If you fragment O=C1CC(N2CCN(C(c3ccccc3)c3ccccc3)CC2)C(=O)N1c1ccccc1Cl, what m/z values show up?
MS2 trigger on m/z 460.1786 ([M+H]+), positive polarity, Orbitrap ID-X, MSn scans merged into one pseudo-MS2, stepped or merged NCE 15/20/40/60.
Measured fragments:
[115.0543, 42] (C9H7+);[126.0464, 29] (C10H6+);[128.0621, 65] (C10H8+);[141.0700, 41] (C11H9+);[150.0464, 93];[151.0543, 47];[152.0621, 405];[162.0465, 28] (C13H6+);[163.0543, 122] (C13H7+);[165.0700, 449] (C13H9+);[166.0778, 118] (C13H10+);[167.0856, 1000] (C13H11+)
